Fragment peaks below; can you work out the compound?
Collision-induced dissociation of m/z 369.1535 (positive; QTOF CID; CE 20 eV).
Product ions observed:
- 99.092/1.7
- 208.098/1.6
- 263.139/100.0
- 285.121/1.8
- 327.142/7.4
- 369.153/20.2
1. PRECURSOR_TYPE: [M+Na]+
2. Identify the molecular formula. C17H22N4O4
3. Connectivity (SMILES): C1CN(C(=O)COc2ccccc2OC)CCN1Cc1noc(C)n1
4. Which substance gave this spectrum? 2-(2-methoxyphenoxy)-1-{4-[(5-methyl-1,2,4-oxadiazol-3-yl)methyl]piperazin-1-yl}ethan-1-one
